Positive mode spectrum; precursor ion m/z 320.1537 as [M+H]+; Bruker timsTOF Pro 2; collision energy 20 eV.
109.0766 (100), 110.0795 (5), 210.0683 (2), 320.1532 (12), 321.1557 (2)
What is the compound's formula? C17H22ClN3O. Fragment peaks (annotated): 109.0766 C6H9N2+. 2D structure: Cc1cnn(C)c1CN1CC(CO)C(c2ccc(Cl)cc2)C1.
